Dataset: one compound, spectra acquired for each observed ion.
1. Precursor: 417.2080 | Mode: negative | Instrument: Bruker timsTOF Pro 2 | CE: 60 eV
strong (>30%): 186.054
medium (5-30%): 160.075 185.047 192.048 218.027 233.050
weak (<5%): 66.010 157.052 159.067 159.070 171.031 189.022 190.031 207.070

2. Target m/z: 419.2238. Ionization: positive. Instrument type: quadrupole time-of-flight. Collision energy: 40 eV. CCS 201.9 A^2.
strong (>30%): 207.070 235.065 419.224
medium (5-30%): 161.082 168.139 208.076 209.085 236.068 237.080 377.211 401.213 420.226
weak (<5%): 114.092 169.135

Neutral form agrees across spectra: 418.2153 from 417.2080 as [M-H]-, 418.2165 from 419.2238 as [M+H]+.
1. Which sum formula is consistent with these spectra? C20H30N6O2S
2. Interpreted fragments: from the [M+H]+ precursor, 401.213 C20H29N6OS+, 237.080 C10H13N4OS+, 235.065 C10H11N4OS+, 207.070 C9H11N4S+, 161.082 C8H9N4+
3. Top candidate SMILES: CCC1CN(C(=O)Cc2c(C)nc3nc(SC)nn3c2C)C(CC)CN1C(C)=O
